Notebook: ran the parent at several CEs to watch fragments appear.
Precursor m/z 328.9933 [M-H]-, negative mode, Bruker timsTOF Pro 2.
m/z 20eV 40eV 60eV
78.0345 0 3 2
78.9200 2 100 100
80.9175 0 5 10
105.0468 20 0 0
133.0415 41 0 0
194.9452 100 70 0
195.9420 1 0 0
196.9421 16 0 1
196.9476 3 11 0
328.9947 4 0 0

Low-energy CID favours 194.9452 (C8H4BrO-), whereas high-energy CID favours 78.9200 (Br-).
Which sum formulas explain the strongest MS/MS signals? 194.9452 C8H4BrO-, 133.0415 C7H5N2O-, 105.0468 C6H5N2-, 78.9200 Br-
What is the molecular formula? C15H11BrN2O2
Resolved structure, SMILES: O=C(NCc1ccncc1)c1cc2cc(Br)ccc2o1
Proposed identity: 5-bromo-N-[(pyridin-4-yl)methyl]-1-benzofuran-2-carboxamide
